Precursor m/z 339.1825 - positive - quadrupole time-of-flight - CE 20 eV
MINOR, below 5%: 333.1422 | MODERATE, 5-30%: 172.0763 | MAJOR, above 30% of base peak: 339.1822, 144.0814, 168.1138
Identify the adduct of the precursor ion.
[M+H]+
Formula:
C19H22N4O2
Peak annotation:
172.0763 C11H10NO+, 168.1138 C8H14N3O+, 144.0814 C10H10N+
Q: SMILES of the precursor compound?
Cc1nc(C2CCCN(C(=O)Cc3cn(C)c4ccccc34)C2)no1
